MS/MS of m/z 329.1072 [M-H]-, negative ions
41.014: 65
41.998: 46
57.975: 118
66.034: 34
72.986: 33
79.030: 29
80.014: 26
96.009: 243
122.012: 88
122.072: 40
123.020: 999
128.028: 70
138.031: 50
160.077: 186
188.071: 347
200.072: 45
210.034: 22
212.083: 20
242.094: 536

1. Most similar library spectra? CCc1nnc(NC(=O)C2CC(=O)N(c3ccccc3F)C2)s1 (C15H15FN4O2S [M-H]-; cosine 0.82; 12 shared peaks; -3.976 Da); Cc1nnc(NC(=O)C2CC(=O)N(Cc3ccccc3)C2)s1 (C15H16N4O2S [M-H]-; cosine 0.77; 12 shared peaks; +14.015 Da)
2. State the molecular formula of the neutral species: C16H18N4O2S
3. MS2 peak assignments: 188.071 C11H10NO2-, 123.020 C5H3N2O2-, 96.009 C4H2NO2-
4. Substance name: N-(5-ethyl-1,3,4-thiadiazol-2-yl)-1-(3-methylphenyl)-5-oxopyrrolidine-3-carboxamide
5. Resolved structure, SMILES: CCc1nnc(NC(=O)C2CC(=O)N(c3cccc(C)c3)C2)s1
6. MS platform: Orbitrap ID-X
7. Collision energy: NCE 60
